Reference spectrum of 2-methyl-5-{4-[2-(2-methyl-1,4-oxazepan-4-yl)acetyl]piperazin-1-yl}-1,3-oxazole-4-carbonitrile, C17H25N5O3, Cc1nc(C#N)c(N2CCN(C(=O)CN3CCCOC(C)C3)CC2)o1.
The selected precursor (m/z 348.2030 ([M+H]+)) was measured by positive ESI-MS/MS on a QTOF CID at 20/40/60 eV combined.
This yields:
348.204 100
128.107 68
84.081 24
86.097 24
100.076 4
205.109 4
70.066 2
